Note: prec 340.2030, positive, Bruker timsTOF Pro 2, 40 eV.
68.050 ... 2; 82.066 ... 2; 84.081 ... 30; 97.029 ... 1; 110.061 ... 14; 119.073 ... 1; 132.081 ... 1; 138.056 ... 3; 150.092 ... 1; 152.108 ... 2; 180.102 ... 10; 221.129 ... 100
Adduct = [M+H]+
Neutral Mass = 339.1947
Candidate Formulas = C14H31Cl2N5 (+0.2 ppm), C20H25N3O2 (+3.1 ppm), C14H27F2N3O4 (-3.7 ppm), C17H26F5N (-8.3 ppm); 27 CHNOPSFCl formulas within 10 ppm
Formula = C20H25N3O2
Precursor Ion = C20H26N3O2+
Smiles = Cc1noc(C)c1CC(=O)N1CCCC1CN1CCc2ccccc21
